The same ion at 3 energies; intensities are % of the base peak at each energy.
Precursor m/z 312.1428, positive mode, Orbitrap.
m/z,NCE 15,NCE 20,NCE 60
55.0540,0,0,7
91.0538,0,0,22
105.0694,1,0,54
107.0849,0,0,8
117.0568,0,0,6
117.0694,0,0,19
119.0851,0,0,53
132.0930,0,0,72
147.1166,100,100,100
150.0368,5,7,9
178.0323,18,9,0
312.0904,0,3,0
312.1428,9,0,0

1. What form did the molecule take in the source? [M+H]+
2. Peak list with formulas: 178.0323 C9H8NOS+, 147.1166 C11H15+, 132.0930 C10H12+, 119.0851 C9H11+, 117.0694 C9H9+, 91.0538 C7H7+
3. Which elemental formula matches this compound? C19H21NOS
4. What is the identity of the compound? 4-(4-tert-butylbenzyl)-2H-1,4-benzothiazin-3(4H)-one
5. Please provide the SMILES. CC(C)(C)c1ccc(CN2C(=O)CSc3ccccc32)cc1
